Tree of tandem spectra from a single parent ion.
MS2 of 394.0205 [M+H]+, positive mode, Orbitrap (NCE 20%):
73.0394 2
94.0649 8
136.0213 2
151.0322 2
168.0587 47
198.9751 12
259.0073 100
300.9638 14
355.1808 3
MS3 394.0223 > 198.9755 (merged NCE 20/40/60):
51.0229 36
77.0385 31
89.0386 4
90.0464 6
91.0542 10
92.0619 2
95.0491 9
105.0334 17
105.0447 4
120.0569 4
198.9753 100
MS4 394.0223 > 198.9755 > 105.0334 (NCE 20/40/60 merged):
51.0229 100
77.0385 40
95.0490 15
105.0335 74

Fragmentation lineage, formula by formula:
C16H17BrN3O2S+ -(C8H9N3OS)-> C8H8BrO+ -(CH3Br)-> C7H5O+
Anyone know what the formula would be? C16H16BrN3O2S. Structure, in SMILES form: COc1ccc(CC(=O)NNC(=S)Nc2ccccc2)cc1Br. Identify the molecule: 1-[[2-(3-bromo-4-methoxyphenyl)acetyl]amino]-3-phenylthiourea.
